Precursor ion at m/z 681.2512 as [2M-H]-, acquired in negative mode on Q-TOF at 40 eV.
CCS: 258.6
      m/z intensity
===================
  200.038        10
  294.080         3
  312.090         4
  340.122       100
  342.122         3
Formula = C16H23NO5S
Smiles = CCOc1cccc(S(=O)(=O)NCC2CCC(C(=O)O)CC2)c1
